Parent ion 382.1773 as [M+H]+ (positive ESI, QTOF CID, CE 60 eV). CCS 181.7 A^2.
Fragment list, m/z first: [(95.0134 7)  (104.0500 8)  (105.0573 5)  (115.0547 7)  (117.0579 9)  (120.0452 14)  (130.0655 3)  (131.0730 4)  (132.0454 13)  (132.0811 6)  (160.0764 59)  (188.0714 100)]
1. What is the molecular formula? C21H23N3O4
2. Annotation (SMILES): O=C(NC1CCN(C(=O)c2ccco2)CC1)c1ccc(N2CCCC2=O)cc1
